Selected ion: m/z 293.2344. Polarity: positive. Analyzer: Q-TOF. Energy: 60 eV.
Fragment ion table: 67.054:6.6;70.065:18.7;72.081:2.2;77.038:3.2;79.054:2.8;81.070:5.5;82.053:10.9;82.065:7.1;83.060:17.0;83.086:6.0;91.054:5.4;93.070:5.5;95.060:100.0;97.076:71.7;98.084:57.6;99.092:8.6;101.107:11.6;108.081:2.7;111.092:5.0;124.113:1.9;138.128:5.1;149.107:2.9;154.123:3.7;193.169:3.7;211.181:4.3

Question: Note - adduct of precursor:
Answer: [M+H]+
Question: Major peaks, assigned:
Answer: 98.084 C5H10N2+, 97.076 C5H9N2+, 95.060 C5H7N2+
Question: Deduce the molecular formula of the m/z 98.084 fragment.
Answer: C5H10N2+
Question: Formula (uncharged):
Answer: C16H28N4O
Question: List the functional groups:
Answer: alcohol; tertiary amine; piperazine; imidazole
Question: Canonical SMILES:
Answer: Cn1ccnc1CN1CCN(CC2(O)CCCCC2)CC1
